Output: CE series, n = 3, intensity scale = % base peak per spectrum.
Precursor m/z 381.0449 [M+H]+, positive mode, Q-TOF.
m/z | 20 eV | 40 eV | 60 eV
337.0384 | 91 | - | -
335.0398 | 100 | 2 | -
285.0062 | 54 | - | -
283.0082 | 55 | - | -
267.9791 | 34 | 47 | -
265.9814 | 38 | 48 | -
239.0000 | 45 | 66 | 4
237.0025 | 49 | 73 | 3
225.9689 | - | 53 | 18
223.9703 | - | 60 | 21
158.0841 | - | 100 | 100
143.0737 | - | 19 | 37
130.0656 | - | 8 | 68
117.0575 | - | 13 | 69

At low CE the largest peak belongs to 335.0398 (C15H16BrN2O2+); by high CE, 158.0841 (C10H10N2+) is largest.
{"fragments": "335.0398 C15H16BrN2O2+; 283.0082 C11H12BrN2O2+; 265.9814 C11H9BrNO2+; 237.0025 C10H10BrN2+; 158.0841 C10H10N2+; 143.0737 C10H9N+; 130.0656 C9H8N+; 117.0575 C8H7N+", "formula": "C16H17BrN2O4", "smiles": "O=C(NC(Cc1c[nH]c2ccc(Br)cc12)C(=O)O)C1CCOC1"}
